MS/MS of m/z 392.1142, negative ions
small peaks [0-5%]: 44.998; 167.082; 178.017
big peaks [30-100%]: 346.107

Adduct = [M+HCOO]-
Formula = C16H18ClN5O2
Groups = amide; benzene ring; aryl chloride
Smiles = NC(=O)C1(NC(=O)c2cnn(-c3ccc(Cl)cc3)n2)CCCCC1
Instrument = Orbitrap ID-X
Collision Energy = 15% (normalized)
